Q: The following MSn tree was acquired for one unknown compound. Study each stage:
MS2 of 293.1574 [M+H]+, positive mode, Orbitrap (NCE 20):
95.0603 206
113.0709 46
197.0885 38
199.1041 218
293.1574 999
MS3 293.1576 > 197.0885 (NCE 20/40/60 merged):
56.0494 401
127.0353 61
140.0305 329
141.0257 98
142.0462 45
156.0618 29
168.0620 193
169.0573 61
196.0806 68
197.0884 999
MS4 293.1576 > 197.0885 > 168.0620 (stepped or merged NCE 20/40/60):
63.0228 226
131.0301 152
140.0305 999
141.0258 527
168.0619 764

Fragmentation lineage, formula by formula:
C15H19F2N4+ -(C5H8N2)-> C10H11F2N2+ -(CH3N)-> C9H8F2N+
1. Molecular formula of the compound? C15H18F2N4
2. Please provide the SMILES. c1(C)cc(CN2CCN(c3cccc(F)c3F)CC2)n[nH]1
